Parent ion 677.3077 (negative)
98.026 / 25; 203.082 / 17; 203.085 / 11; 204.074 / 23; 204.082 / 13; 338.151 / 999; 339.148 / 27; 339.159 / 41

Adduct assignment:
[2M-H]-
Based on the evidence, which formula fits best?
C19H21N3O3
Detected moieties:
amide; lactam; benzene ring; pyridine
What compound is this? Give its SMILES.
Cc1cc(C)c(CNC(=O)C2CC(=O)N(c3ccccc3)C2)c(=O)[nH]1
Instrument:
Bruker timsTOF Pro 2
CE:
20 eV
CCS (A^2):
247.6
